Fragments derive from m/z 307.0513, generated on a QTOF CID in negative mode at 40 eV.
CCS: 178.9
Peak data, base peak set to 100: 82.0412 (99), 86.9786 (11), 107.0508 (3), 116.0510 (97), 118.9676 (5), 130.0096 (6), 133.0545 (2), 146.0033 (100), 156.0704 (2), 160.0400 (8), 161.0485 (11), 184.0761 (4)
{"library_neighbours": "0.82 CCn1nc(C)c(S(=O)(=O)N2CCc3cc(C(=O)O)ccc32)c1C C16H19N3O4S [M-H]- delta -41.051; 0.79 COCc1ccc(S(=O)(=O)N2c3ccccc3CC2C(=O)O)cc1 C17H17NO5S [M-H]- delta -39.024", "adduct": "[M-H]-", "formula": "C12H12N4O4S", "smiles": "Cn1nncc1S(=O)(=O)N1CCc2cc(C(=O)O)ccc21"}
